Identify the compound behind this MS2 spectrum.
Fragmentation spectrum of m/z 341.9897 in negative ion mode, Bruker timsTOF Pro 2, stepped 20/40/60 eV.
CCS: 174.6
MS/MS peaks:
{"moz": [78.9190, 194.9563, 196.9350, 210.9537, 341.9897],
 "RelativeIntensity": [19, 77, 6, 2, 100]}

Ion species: [M-H]-. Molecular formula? C15H10BrN3O2. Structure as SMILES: n1ccc(Br)cc1NC(=O)c1cc(-c2ccccc2)no1.
